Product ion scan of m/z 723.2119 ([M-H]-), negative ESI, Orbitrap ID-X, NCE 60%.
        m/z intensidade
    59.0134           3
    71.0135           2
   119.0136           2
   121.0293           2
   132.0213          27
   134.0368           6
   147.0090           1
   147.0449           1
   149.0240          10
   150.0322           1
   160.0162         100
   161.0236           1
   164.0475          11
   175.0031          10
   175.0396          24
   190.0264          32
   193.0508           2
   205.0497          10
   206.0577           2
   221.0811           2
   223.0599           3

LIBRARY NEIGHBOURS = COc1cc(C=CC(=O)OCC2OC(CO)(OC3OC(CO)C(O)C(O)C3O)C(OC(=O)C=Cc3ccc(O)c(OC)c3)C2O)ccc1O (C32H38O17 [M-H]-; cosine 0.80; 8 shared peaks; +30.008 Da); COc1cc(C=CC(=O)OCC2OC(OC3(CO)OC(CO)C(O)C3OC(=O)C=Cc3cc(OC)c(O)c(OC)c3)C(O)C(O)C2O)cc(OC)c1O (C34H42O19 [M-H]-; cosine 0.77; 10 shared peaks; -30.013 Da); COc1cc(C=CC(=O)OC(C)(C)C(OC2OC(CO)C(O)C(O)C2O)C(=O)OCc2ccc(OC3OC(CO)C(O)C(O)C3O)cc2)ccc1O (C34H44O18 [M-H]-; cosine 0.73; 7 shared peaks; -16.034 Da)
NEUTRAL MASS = 724.2215
FORMULA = C33H40O18
FRAGMENTS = 190.0264 C10H6O4-, 160.0162 C9H4O3-, 132.0213 C8H4O2-
DIAGNOSTIC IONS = 59.0134 = acetate or sugar cross-ring ion
SMILES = COc1cc(C=CC(=O)OC2C(OC(=O)C=Cc3cc(OC)c(O)c(OC)c3)OC(COC3OC(CO)C(O)C(O)C3O)C(O)C2O)ccc1O
NAME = 1-Sinapoyl-2-feruloylgentiobiose
